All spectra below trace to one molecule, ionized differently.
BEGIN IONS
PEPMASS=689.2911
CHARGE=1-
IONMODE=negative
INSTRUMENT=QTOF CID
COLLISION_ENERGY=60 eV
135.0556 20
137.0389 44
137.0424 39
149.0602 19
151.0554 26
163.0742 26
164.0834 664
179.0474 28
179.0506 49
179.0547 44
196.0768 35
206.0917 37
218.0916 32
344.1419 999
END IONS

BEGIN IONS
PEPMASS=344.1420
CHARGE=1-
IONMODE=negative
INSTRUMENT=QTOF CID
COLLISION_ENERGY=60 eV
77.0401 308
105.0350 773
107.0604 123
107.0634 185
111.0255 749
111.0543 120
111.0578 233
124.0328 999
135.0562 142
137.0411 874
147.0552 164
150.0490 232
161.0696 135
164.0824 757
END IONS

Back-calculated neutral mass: 345.1492 from 689.2911 as [2M-H]-; 345.1493 from 344.1420 as [M-H]-.
Top-ranked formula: C18H20FN3O3. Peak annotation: from the [2M-H]- precursor, 344.1419 C18H19FN3O3-, 206.0917 C10H12N3O2-, 164.0834 C8H10N3O-. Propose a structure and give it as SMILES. Cn1nc2c(cc1=O)CN(C(=O)CCCc1ccc(O)c(F)c1)CC2.
